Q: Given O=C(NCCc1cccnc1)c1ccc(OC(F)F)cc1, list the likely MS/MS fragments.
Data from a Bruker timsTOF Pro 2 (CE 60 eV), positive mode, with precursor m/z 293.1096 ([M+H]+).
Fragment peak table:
77.039 20 C6H5+
78.034 26 C5H4N+
79.054 8 C6H7+
80.049 4 C5H6N+
92.050 2 C6H6N+
93.058 10 C6H7N+
106.066 100 C7H8N+
121.029 5 C7H5O2+
